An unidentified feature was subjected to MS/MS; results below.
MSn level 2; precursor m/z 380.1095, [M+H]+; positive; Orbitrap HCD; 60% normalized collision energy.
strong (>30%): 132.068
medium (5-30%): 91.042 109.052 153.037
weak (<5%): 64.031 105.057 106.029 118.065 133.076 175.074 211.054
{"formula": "C17H21N3O3S2", "groups": "amide; aniline nitrogen; sulfonamide; benzene ring; thiophene", "smiles": "CCCc1cc(C(=O)NN=C(C)c2ccc(NS(C)(=O)=O)cc2)cs1", "name": "N-(4-{N-[(5-propyl-3-thienyl)carbonyl]ethanehydrazonoyl}phenyl)methanesulfonamide"}
